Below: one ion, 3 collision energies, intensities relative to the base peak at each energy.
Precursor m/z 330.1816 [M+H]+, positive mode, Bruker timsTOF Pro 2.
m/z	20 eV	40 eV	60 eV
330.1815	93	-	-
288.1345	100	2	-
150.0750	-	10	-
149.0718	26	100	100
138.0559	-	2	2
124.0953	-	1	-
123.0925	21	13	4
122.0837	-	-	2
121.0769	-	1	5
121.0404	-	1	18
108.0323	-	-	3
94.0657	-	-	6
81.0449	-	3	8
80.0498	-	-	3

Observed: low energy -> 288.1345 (C15H18N3O3+) base peak; high energy -> 149.0718 (C8H9N2O+) base peak.
FORMULA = C18H23N3O3
SMILES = COc1ccc(NC(=O)c2cnn3c2CCCC3)cc1OC(C)C
